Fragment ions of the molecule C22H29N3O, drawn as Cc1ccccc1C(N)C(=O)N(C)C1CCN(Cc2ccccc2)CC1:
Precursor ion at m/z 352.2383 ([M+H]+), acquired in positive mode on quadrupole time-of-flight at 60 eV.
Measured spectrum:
91.056 100 C7H7+
93.071 8 C7H9+
105.071 4 C8H9+
120.082 13 C8H10N+
CCS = 185.8
